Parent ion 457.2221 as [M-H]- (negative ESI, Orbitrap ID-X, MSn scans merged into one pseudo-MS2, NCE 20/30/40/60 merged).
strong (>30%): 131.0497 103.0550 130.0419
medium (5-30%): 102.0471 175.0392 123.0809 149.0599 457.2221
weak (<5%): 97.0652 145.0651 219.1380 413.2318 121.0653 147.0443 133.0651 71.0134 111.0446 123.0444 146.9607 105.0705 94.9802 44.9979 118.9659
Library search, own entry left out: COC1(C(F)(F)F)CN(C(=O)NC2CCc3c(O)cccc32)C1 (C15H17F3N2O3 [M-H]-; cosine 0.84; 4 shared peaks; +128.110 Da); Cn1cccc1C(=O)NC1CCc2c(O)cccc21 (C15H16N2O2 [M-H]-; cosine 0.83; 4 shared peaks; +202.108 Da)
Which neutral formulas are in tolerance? C23H26N10O (+0.6 ppm), C26H34O7 (-2.4 ppm), C14H32ClFN10O4 (+2.9 ppm), C19H40ClFN4OS2 (-4.9 ppm); 78 CHNOPSFCl formulas within 5 ppm
What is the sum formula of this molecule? C26H34O7
Identify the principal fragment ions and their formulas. 175.0392 C10H7O3-; 131.0497 C9H7O-; 130.0419 C9H6O-; 103.0550 C8H7-; 102.0471 C8H6-
Lost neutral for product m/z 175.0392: C16H26O4
What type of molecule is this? Fatty acids and conjugates
What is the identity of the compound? fumagillin
Can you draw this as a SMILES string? C(=CC=CC=CC=CC(=O)OC1CCC2(CO2)C(C2(C)OC2CC=C(C)C)C1OC)C(=O)O
Which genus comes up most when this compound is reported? Aspergillus
